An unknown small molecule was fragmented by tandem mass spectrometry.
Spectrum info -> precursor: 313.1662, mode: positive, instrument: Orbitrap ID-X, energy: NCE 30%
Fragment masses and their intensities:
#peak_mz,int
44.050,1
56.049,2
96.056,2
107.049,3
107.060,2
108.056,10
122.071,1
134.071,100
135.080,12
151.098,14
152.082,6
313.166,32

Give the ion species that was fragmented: [M+H]+
Mass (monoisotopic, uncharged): 312.1586
Proposed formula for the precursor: C17H21N4O2+
Product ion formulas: 151.098 C7H11N4+, 135.080 C9H11O+, 134.071 C7H8N3+, 108.056 C5H6N3+
What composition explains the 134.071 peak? C7H8N3+
Which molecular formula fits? C17H20N4O2
Please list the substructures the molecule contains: amide; aniline nitrogen; benzene ring
Structural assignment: CCOc1ccc(CC(=O)NC2CN(c3cnccn3)C2)cc1
